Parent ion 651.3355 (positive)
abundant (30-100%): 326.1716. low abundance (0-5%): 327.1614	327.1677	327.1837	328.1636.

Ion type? [2M+H]+
Formula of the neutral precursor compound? C16H19N7O
Give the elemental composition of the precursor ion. C32H39N14O2+
For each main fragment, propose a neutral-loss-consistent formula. 326.1716 C16H20N7O+
Instrument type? Bruker timsTOF Pro 2
Which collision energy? 20 eV
Collision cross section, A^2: 246.8
